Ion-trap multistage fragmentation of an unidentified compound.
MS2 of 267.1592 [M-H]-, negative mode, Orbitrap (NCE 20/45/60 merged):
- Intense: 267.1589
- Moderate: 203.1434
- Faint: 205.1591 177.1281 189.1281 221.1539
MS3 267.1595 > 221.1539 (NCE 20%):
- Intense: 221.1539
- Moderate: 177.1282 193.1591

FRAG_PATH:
C15H23O4- -(CH2O2)-> C14H21O2-
Formula: C15H24O4
Class: Prenol lipids / Sesquiterpenoids
Np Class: Terpenoids / Sesquiterpenoids / Eudesmane sesquiterpenoids
Smiles: C=C(C(=O)O)C1CCC2(C)CCC(O)C(C)(O)C2C1
Name: 3alpha-hydroxyilicic acid
Main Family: Asteraceae
